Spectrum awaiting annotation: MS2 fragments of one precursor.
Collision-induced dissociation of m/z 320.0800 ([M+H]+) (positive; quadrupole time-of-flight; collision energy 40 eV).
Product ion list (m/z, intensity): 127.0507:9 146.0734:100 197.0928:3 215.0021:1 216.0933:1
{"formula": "C15H14ClN3O3", "smiles": "O=C(NC1CCCOc2cc(Cl)ccc21)c1ccc(=O)[nH]n1", "name": "N-(8-chloro-2,3,4,5-tetrahydro-1-benzoxepin-5-yl)-6-oxo-1,6-dihydropyridazine-3-carboxamide"}
